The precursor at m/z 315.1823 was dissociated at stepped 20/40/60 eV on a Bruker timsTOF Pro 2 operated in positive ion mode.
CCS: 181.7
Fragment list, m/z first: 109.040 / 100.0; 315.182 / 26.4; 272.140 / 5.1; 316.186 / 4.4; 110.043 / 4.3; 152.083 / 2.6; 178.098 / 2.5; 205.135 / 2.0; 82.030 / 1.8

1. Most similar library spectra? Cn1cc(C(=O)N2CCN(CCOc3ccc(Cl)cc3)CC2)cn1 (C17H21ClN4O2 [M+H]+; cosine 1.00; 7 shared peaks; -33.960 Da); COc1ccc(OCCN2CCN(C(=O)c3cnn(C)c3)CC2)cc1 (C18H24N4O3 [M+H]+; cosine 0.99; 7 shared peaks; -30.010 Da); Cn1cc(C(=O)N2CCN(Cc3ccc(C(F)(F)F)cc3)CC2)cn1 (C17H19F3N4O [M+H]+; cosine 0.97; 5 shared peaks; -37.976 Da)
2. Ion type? [M+H]+
3. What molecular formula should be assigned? C17H22N4O2
4. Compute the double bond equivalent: 9
5. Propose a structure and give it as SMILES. Cn1cc(C(=O)N2CCN(CCOc3ccccc3)CC2)cn1
